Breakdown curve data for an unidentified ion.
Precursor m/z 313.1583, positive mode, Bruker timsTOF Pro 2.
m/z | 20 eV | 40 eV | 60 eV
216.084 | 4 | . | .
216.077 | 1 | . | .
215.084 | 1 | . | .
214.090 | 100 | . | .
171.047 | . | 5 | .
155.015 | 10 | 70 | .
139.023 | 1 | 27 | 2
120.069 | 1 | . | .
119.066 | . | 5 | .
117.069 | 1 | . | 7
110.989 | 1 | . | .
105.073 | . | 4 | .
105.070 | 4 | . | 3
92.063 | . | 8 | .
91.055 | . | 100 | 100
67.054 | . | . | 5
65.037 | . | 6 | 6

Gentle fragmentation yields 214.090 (C10H16NO2S+) as the main ion, while stronger fragmentation makes 91.055 (C7H7+) the main ion.
1. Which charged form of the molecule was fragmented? [M+H]+
2. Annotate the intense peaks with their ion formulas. 214.090 C10H16NO2S+, 139.023 C7H7OS+, 91.055 C7H7+
3. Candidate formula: C15H24N2O3S
4. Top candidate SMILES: CC(C)(C)NC(=O)NC(C)CS(=O)(=O)c1ccc(C)cc1
